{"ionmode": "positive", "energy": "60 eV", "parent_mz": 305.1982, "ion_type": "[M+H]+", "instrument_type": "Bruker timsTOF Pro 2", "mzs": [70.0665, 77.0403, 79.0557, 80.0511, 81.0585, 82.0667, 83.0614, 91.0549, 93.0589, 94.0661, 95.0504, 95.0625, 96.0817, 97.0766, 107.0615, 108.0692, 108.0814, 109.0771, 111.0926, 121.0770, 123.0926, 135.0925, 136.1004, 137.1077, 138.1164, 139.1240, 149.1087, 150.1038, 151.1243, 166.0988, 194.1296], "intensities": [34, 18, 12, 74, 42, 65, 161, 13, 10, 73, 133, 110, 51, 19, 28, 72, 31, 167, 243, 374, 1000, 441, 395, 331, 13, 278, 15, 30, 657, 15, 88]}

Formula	C16H24N4O2
Smiles	N(Cc1ccoc1C)C(=O)NCc1c(CC)nn(C)c1CC
